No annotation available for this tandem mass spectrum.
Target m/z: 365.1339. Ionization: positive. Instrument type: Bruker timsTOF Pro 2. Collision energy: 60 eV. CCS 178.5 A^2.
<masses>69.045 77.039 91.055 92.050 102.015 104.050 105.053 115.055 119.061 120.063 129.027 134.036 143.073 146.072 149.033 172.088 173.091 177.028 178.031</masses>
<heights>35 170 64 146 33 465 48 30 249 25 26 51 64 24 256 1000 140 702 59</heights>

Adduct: [M+H]+
What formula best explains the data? C16H15F3N6O
Any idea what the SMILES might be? Cn1cc(C(F)(F)F)c(C(=O)NCCc2nc(-c3ccccc3)n[nH]2)n1
